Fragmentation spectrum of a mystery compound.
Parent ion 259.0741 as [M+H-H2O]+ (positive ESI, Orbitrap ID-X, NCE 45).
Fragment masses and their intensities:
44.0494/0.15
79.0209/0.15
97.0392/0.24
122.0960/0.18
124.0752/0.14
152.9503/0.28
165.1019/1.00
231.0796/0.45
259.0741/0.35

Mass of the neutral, [M+H-H2O]+ basis: 259.0741 + 17.0033 = 276.0774 Da
The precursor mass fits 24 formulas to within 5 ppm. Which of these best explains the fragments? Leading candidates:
C12H13N4O2P -0.8 ppm, 45%
C10H16N2O5S -2.2 ppm, 89%
C9H14FN4O3P -5.0 ppm, 83%
The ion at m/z 79.0209 discriminates the candidates: C10H16N2O5S gives C2H7OS+, while C9H14FN4O3P offers no subformula.
Scoring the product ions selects C10H16N2O5S (mass error -2.2 ppm, RDBE 4).
Diagnostic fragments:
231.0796 C9H15N2O3S+, loss of carbon monoxide (CO)
165.1019 C9H13N2O+, loss of CH2O3S
124.0752 C7H10NO+, loss of C3H5NO3S
122.0960 C8H12N+, loss of C2H3NO4S
97.0392 C4H5N2O+, loss of C6H10O3S
79.0209 C2H7OS+, loss of C8H8N2O3
44.0494 C2H6N+, loss of C8H9NO4S
Output: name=Biotin sulfone; formula=C10H16N2O5S; smiles=C12NC(=O)NC1CS(=O)(=O)C2CCCCC(=O)O
